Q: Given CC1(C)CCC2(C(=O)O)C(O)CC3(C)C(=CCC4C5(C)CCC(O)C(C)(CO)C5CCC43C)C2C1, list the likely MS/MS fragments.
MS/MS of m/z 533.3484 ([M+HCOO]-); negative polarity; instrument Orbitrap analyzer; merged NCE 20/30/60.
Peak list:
30-100%: 393.315 [C28H41O-] 487.343 [C30H47O5-]
5-30%: 405.315 [C29H41O-]
